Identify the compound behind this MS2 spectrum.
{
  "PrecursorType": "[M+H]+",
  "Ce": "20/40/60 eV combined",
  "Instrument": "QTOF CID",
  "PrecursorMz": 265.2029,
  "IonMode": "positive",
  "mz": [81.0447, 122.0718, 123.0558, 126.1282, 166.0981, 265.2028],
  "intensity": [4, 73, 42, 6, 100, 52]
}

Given [M+H]+, one obtains M = 265.2029 - 1.0073 = 264.1956 Da.
The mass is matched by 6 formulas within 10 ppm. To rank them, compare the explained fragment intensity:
C14H24N4O +2.3 ppm, 100%
C11H25FN4O2 -2.0 ppm, 3%
C12H29N2O2P -3.9 ppm, 3%
C13H28O5 +7.4 ppm, 0%
C7H21FN10 +8.2 ppm, 0%
Looks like C14H24N4O is the answer: fragments fit, +2.3 ppm, RDBE 5.
Fragment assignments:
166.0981 C8H12N3O+, loss of C6H13N
126.1282 C8H16N+, loss of C6H9N3O
123.0558 C6H7N2O+, loss of C8H18N2
122.0718 C6H8N3+, loss of C8H17NO
81.0447 C4H5N2+, loss of C10H20N2O
Structure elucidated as Cc1cc(C(=O)NCCN2CCCC(C)C2)nn1C; its formula is C14H24N4O.
